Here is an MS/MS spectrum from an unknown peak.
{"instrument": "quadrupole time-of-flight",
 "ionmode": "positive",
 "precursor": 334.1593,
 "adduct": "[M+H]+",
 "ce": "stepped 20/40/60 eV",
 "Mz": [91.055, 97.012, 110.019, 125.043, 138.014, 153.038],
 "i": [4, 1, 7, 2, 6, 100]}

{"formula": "C17H23N3O2S", "smiles": "CCc1sc(C(=O)NC(c2nc(C3CC3)no2)C(C)C)cc1C"}
